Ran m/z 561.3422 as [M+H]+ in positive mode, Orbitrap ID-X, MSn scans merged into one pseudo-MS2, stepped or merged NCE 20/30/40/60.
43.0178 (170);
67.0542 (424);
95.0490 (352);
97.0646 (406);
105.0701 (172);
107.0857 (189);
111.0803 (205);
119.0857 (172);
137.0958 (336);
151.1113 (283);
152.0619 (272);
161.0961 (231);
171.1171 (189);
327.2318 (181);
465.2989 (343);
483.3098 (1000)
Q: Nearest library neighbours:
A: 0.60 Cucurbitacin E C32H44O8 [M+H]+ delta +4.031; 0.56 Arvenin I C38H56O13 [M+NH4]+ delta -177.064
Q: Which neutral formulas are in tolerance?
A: C32H48O8 (0.0 ppm), C23H50F2N6O3S2 (-0.8 ppm), C23H42F2N10O4 (-1.7 ppm), C21H41F5N10O2 (+2.7 ppm); 108 CHNOPSFCl formulas within 5 ppm
Q: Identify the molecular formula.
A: C32H48O8
Q: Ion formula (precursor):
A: C32H49O8+
Q: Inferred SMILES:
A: CC(=O)OC(C)(C)C=CC(=O)C(C)(O)C1C(O)CC2(C)C3CC=C4C(CC(O)C(O)C4(C)C)C3(C)C(=O)CC12C
Q: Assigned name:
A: CUCURBITACIN Q1
Q: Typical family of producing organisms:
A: Elaeocarpaceae
